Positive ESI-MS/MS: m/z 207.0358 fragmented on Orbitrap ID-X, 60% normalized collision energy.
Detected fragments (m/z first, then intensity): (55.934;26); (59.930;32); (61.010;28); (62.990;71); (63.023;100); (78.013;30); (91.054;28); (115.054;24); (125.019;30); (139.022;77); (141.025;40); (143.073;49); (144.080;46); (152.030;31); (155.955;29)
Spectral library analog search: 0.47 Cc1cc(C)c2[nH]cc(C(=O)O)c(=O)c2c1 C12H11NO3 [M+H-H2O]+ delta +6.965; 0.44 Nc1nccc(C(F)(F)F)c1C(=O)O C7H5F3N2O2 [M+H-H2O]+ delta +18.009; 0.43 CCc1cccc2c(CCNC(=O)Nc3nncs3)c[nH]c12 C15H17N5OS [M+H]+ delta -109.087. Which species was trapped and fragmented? [M+H-H2O]+. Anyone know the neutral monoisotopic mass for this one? 224.0397. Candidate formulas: C15H9Cl (-0.8 ppm), C13H5FN2O (+2.2 ppm), C10H6F2N2O2 (-2.9 ppm), C5H12N4O2S2 (-4.8 ppm); 7 CHNOPSFCl formulas within 5 ppm. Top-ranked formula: C10H6F2N2O2. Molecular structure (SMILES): O=C(O)c1ccn(-c2c(F)cccc2F)n1. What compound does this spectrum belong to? 1-(2,6-difluorophenyl)-1H-pyrazole-3-carboxylic acid.
